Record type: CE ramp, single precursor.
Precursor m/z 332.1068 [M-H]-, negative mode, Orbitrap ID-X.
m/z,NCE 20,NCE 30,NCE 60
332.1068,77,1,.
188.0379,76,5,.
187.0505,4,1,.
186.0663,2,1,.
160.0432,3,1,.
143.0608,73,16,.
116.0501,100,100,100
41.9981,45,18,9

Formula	C16H19N3O3S
Smiles	C1CC(CNC(=O)c2ccnn2-c2ccccc2)CS(=O)(=O)C1
